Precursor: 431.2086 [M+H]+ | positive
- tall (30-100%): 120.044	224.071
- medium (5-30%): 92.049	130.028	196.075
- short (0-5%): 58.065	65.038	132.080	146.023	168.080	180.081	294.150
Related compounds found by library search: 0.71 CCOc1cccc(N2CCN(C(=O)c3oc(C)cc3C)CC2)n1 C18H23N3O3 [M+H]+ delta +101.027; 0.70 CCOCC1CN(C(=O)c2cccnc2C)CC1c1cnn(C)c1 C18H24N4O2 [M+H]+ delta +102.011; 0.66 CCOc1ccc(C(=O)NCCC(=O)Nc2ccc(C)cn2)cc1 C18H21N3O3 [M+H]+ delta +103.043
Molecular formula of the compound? C25H26N4O3
Anyone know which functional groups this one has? amide; lactam; aniline nitrogen; benzene ring; pyridine
Identify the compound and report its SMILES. CCCCCOc1ccc(C2Nc3ccccc3C(=O)N2NC(=O)c2ccncc2)cc1
Which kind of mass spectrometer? Orbitrap ID-X
CE: NCE 60
